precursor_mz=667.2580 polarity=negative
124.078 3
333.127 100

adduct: [2M-H]-
formula: C17H19FN2O4
precursor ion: C34H37F2N4O8-
groups: carboxylic acid; amide; benzene ring; aryl fluoride
smiles: CC(C)(C)c1cc(C(=O)NC(CC(=O)O)c2ccc(F)cc2)no1
instrument: Bruker timsTOF Pro 2
collision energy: 20 eV
ccs: 246.2
